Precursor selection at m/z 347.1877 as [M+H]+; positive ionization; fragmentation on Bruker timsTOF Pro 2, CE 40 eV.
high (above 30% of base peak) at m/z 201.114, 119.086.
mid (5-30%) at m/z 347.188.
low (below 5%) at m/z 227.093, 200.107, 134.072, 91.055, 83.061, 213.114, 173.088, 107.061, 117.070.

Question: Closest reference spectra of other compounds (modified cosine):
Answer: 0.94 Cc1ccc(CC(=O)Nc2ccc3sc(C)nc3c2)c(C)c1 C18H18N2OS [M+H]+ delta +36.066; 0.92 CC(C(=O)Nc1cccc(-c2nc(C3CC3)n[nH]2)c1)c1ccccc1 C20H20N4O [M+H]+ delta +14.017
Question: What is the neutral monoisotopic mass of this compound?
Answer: 346.1794
Question: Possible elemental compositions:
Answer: C13H24ClFN8 (+2.2 ppm), C21H22N4O (+3.1 ppm), C13H26N6O3S (+5.0 ppm), C16H28FN2O3P (-5.0 ppm), C10H24F2N6O5 (+8.1 ppm); 43 CHNOPSFCl formulas within 10 ppm
Question: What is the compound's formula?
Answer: C21H22N4O
Question: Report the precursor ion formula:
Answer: C21H23N4O+
Question: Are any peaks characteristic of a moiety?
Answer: 91.055 = benzyl/tropylium
Question: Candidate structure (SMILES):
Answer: Cc1ccc(C)c(CC(=O)Nc2cccc(-c3nc(C4CC4)n[nH]3)c2)c1
